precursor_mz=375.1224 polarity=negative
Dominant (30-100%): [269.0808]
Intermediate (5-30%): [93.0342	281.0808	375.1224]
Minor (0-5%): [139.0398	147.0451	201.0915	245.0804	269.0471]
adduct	[M-H]-
neutral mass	376.1311
formula	C23H20O5
class	Diarylheptanoids / Linear diarylheptanoids
smiles	COc1cc(O)c(Cc2ccccc2O)c(O)c1C(=O)C=Cc1ccccc1
instrument	Orbitrap ID-X
collision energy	30% (normalized)
